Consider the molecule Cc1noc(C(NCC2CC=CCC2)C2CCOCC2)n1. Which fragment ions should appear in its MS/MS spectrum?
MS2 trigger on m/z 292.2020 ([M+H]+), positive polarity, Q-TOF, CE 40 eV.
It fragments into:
<pre>
65.039 = 3
67.054 = 24
69.070 = 6
77.039 = 4
79.054 = 11
82.065 = 3
91.054 = 3
93.070 = 8
95.086 = 41
96.081 = 3
97.065 = 90
99.080 = 4
110.097 = 3
114.092 = 12
128.108 = 100
208.170 = 84
</pre>
